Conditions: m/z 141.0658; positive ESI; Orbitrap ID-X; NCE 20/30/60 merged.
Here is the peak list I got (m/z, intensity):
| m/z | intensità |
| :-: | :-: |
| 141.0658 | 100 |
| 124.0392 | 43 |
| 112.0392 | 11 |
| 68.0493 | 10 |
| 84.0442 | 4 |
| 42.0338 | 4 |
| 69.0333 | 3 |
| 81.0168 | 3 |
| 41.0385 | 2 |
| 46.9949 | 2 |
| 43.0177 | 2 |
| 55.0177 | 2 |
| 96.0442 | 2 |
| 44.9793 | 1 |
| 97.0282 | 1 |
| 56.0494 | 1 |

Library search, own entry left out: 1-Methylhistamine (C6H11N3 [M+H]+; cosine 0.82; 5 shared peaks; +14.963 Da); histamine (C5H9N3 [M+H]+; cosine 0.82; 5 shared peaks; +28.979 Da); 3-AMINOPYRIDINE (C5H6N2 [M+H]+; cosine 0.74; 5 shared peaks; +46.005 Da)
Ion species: [M+H]+
Determine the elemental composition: C6H8N2O2
Which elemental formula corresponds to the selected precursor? C6H9N2O2+
Write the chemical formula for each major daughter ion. 124.0392 C6H6NO2+, 112.0392 C5H6NO2+, 84.0442 C4H6NO+, 68.0493 C4H6N+, 42.0338 C2H4N+
Observed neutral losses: H3N (ammonia) to 124.0392
What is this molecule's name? gaboxadol
Resolved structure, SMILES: O=c1[nH]oc2c1CCNC2
